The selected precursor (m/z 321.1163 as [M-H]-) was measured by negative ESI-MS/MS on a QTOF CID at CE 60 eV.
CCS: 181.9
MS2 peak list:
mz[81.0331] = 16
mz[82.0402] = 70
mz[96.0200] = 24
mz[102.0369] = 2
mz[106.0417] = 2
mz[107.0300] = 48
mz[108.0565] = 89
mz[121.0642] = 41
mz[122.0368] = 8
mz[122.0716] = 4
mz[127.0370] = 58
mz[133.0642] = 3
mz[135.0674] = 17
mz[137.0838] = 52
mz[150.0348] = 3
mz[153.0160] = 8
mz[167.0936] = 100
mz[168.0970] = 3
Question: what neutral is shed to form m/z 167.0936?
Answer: C8H4F2O
Question: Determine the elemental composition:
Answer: C15H16F2N4O2
Question: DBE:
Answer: 9
Question: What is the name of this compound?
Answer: 2-(2,5-difluorophenyl)-N-{[(2S,3S)-2-(1H-1,2,4-triazol-5-yl)oxolan-3-yl]methyl}acetamide
Question: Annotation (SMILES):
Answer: O=C(Cc1cc(F)ccc1F)NCC1CCOC1c1ncn[nH]1
